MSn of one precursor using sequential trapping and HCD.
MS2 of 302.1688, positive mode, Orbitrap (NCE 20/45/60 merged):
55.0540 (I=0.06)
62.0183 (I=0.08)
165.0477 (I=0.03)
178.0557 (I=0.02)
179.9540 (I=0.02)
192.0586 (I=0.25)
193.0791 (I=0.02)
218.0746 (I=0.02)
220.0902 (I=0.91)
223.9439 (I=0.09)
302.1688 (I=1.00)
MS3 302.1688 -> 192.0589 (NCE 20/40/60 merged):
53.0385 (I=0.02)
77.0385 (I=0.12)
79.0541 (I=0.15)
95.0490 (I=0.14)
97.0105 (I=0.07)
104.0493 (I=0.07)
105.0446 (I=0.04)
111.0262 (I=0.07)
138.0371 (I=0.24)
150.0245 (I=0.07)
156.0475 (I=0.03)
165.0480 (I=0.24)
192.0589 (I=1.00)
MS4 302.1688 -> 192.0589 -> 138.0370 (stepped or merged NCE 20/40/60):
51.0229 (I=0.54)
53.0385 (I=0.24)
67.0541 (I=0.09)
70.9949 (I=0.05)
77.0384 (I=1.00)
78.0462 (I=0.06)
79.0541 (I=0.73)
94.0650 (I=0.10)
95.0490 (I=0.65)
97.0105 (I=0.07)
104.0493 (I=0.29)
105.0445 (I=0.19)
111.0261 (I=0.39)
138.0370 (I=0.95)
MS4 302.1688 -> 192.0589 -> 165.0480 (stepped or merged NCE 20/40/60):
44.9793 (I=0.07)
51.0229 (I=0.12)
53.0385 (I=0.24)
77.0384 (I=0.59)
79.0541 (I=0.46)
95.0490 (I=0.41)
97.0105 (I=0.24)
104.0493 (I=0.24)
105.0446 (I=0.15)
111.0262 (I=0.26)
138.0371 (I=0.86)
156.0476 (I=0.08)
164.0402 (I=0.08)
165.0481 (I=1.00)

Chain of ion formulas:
C17H24N3S+ -(C8H14)-> C9H10N3S+ -(C2H2N2)-> C7H8NS+
C17H24N3S+ -(C8H14)-> C9H10N3S+ -(CHN)-> C8H9N2S+
1. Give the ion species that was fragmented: [M+H]+
2. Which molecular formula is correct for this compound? C17H23N3S
3. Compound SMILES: CN(c1ncnc2sc3c(c12)CCCC3)C1CCCCC1
4. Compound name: GNF-Pf-4654
